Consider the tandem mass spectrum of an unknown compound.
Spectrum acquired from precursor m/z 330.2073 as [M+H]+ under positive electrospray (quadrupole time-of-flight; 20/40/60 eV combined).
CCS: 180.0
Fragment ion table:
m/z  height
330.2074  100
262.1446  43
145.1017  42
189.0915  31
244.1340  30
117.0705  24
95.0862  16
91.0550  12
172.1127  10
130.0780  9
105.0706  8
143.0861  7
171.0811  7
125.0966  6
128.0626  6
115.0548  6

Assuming [M+H]+, subtracting the adduct gives 330.2073 - 1.0073 = 329.2000 Da for the neutral.
Within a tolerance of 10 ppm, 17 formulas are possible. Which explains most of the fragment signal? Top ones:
C13H27N7OS +0.7 ppm, 74%
C20H27NO3 +2.8 ppm, 100%
C10H25F2N7O3 +4.0 ppm, 66%
C14H28N5O2P +6.0 ppm, 76%
Formula C20H27NO3 matches the most product ion signal (+2.8 ppm, 8 rings plus double bonds).
Peak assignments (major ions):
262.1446 C15H20NO3+, loss of C5H8
244.1340 C15H18NO2+, loss of C5H10O
189.0915 C12H13O2+, loss of C8H15NO
145.1017 C11H13+, loss of C9H15NO3
117.0705 C9H9+, loss of C11H19NO3
Best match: 8-[({5-oxaspiro[3.5]nonan-8-yl}amino)methyl]-5,6,7,8-tetrahydronaphthalene-2-carboxylic acid (C20H27NO3), SMILES O=C(O)c1ccc2c(c1)C(CNC1CCOC3(CCC3)C1)CCC2
